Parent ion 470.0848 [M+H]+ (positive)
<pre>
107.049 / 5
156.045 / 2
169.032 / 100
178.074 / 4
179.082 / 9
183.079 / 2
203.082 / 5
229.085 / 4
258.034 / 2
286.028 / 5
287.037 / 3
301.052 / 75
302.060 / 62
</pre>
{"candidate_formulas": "C15H16F4N5O6P (+0.2 ppm), C18H22ClF2NO7S (+0.4 ppm), C15H17F2N3O12 (-1.1 ppm), C22H19N3O5S2 (+1.9 ppm), C22H20ClN5OS2 (-4.8 ppm); 190 CHNOPSFCl formulas within 5 ppm", "formula": "C22H19N3O5S2", "fragments": "179.082 C9H11N2O2+; 169.032 C8H9O2S+; 107.049 C7H7O+", "smiles": "COc1cc2ncn(-c3cc(OCc4ccccc4S(C)(=O)=O)c(C#N)s3)c2cc1OC", "instrument": "Orbitrap ID-X", "collision_energy": "NCE 45%"}
